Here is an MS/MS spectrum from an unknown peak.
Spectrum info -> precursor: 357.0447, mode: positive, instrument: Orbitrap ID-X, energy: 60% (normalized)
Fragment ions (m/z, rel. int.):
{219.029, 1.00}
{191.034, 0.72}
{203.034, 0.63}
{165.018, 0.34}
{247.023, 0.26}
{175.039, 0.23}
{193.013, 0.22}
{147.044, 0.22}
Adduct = [M+H]+
Formula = C14H12O11
Smiles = O=C(O)C(CC(=O)O)C1c2c(cc(O)c(O)c2O)C(=O)OC1C(=O)O
Name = (2R)-2-[(3S)-3-carboxy-5,6,7-trihydroxy-1-oxo-3,4-dihydro-1H-2-benzopyran-4-yl]butanedioic acid
Main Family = Phyllanthaceae
